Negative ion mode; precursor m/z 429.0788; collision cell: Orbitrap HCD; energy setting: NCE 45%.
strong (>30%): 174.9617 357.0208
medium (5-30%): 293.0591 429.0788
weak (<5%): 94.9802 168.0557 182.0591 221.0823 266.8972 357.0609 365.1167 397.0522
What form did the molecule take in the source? [M-H]-. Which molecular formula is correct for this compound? C20H19ClN4O3S. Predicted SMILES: COCCCn1c(N)c(S(=O)(=O)c2ccc(Cl)cc2)c2nc3ccccc3nc21.
